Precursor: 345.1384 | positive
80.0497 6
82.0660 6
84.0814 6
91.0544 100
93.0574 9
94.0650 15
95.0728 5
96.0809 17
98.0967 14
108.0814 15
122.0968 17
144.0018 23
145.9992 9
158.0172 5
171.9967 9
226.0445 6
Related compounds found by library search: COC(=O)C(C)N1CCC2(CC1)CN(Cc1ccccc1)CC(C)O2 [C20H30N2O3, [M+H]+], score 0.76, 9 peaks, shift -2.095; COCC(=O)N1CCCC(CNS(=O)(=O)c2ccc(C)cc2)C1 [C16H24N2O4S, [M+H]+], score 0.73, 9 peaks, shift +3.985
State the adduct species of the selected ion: [M+H]+
Monoisotopic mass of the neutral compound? 344.1303
From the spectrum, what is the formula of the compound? C16H22ClFN2O3
Determine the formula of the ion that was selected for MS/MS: C16H23ClFN2O3+
Motif-indicating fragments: 84.0814 = tetrahydropyridinium (piperidine type)
SMILES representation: COCC(O)CN1CCC(C(=O)Nc2ccc(F)c(Cl)c2)CC1
What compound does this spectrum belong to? N-(3-chloro-4-fluorophenyl)-1-(2-hydroxy-3-methoxypropyl)piperidine-4-carboxamide
Instrument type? Bruker timsTOF Pro 2
Collision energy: 60 eV
Collision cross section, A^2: 182.6
